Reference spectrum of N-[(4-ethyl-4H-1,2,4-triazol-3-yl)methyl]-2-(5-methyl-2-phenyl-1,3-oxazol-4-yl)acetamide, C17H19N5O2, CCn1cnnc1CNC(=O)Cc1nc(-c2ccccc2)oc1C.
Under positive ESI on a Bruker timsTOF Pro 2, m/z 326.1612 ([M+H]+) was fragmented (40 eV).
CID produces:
- 5-30%: 70.0396 [C2H4N3+], 104.0497, 105.0339
- 30-100%: 98.0716 [C4H8N3+], 110.0715 [C5H8N3+], 127.0982 [C5H11N4+], 172.0761 [C11H10NO+], 200.0713 [C12H10NO2+]
Ion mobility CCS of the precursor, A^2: 176.9
